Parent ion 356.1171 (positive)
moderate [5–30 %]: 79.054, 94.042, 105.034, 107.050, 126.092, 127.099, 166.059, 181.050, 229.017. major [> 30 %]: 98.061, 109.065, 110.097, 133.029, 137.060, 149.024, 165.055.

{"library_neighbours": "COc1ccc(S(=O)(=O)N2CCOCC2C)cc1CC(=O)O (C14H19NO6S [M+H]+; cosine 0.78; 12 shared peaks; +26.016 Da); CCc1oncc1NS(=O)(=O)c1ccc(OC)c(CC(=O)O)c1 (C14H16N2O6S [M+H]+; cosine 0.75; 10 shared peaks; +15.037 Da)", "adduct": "[M+H]+", "neutral_mass": "355.1090", "formula": "C16H21NO6S", "smiles": "COc1ccc(S(=O)(=O)N2CCOC3CCCC32)cc1CC(=O)O", "instrument": "Bruker timsTOF Pro 2", "collision_energy": "40 eV", "ccs": "174.9"}
